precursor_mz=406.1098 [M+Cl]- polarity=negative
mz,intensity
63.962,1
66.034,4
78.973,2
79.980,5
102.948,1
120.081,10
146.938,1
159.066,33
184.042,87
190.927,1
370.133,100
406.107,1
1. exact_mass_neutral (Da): 371.1416
2. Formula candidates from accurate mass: C10H19F6N5O3 (+3.2 ppm), C18H21N5O2S (-3.2 ppm), C16H20F3N5S (+3.4 ppm); 39 CHNOPSFCl formulas within 5 ppm
3. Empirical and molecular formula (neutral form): C18H21N5O2S
4. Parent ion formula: C18H21ClN5O2S-
5. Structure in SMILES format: Cc1ccc(C)c(S(=O)(=O)NCCNc2ccc(-n3cccc3)nn2)c1
6. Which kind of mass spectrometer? Orbitrap ID-X
7. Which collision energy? merged NCE 15/20/60
